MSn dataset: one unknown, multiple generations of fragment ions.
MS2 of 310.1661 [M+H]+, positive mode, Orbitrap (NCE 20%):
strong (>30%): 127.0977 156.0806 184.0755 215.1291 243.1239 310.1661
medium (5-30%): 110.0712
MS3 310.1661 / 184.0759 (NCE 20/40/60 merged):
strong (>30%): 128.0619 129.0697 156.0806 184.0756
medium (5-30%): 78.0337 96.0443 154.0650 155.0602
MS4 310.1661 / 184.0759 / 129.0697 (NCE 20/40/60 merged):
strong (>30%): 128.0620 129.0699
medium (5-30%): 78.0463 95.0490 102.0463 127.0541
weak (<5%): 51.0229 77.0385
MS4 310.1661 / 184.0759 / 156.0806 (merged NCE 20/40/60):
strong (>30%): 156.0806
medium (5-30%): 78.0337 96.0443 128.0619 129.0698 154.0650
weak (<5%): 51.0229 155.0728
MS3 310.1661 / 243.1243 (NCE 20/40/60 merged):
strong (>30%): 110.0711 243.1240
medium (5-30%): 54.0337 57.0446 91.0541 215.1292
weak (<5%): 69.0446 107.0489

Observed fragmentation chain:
C17H20N5O+, minus C5H10N4 gives C12H10NO+, minus C2HNO gives C10H9+
C17H20N5O+, minus C5H10N4 gives C12H10NO+, minus CO gives C11H10N+
C17H20N5O+, minus C4H5N gives C13H15N4O+
Give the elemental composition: C17H19N5O. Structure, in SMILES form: Cn1cnc(CCNC(=O)C(c2ccccc2)n2cccc2)n1. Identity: N-[2-(1-methyl-1H-1,2,4-triazol-3-yl)ethyl]-2-phenyl-2-(1H-pyrrol-1-yl)acetamide.
